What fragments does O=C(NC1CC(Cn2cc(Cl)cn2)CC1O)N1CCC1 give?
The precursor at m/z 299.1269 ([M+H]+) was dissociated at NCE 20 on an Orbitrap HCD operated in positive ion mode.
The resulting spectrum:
[242.0691:100] "C10H13ClN3O2+"
[58.0651:98] "C3H8N+"
[281.1167:57] "C13H18ClN4O+"
[181.0529:22] "C9H10ClN2+"
[224.0587:18] "C10H11ClN3O+"
[79.0542:13] "C6H7+"
[299.1270:9] "C13H20ClN4O2+"
[179.1181:6] "C10H15N2O+"
[101.0709:6] "C4H9N2O+"
[84.0444:6] "C4H6NO+"
[103.0057:5] "C3H4ClN2+"
[122.0600:4] "C7H8NO+"
